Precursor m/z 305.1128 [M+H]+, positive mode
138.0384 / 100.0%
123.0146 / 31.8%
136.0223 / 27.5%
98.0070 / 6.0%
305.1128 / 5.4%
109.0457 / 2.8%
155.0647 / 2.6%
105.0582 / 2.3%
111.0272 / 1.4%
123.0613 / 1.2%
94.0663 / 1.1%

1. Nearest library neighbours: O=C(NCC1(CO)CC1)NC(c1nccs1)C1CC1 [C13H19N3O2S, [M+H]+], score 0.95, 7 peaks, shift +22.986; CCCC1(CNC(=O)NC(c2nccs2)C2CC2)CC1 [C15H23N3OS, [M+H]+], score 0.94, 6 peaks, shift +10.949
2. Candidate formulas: C16H17FN2OS (+3.2 ppm), C8H21FN4O3S2 (+5.3 ppm), C9H18F2N2O7 (-8.8 ppm); 48 CHNOPSFCl formulas within 10 ppm
3. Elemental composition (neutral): C16H17FN2OS
4. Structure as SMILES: O=C(CCc1ccc(F)cc1)NC(c1nccs1)C1CC1
5. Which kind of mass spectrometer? Bruker timsTOF Pro 2
6. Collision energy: 20/40/60 eV combined
7. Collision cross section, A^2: 164.3
